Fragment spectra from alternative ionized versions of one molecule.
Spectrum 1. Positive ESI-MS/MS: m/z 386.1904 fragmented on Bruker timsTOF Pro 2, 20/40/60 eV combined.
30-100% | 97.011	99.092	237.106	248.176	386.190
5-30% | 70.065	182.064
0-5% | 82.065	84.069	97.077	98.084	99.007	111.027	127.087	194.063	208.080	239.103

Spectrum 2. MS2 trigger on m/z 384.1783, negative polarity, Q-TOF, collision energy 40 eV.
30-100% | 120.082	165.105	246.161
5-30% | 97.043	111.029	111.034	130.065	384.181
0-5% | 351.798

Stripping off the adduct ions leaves 385.1831 from 386.1904 as [M+H]+, 385.1856 from 384.1783 as [M-H]-.
{"formula": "C21H27N3O2S", "fragments": "from the [M-H]- precursor, 165.105 C9H13N2O-, 120.082 C8H10N-, 111.029 C6H7S-", "smiles": "Cc1cccc(C)c1NC(=O)CN1CCN(C(=O)CCc2cccs2)CC1"}
